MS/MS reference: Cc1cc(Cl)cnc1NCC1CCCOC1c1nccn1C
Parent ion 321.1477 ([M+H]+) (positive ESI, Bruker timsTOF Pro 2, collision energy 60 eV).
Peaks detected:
90.034 | 19 [C6H4N+]; 95.061 | 19 [C5H7N2+]; 99.000 | 13; 107.061 | 59 [C6H7N2+]; 120.069 | 20 [C7H8N2+]; 121.077 | 60 [C7H9N2+]; 122.084 | 54 [C7H10N2+]; 126.011 | 100 [C6H5ClN+]; 133.077 | 18 [C8H9N2+]; 149.108 | 22;
155.038 | 87 [C7H8ClN2+]; 167.119 | 35 [C9H15N2O+]
